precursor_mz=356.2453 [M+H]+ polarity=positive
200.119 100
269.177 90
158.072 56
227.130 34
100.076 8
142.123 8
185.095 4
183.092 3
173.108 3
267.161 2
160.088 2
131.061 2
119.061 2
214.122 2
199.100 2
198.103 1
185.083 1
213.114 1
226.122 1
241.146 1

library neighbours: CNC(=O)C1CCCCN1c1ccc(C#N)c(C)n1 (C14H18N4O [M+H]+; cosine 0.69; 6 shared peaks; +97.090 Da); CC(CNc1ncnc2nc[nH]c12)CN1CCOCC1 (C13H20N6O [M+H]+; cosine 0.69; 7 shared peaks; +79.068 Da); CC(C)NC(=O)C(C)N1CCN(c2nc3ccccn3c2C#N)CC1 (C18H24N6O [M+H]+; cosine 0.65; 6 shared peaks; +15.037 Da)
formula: C20H29N5O
diagnostic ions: 100.076 = methylene-morpholinium
groups: tertiary amine, benzene ring, morpholine, pyrrolidine
smiles: CC(CNc1nc2ccccc2nc1N1CCCC1)CN1CCOCC1
instrument: Bruker timsTOF Pro 2
collision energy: 40 eV
ccs: 186.5
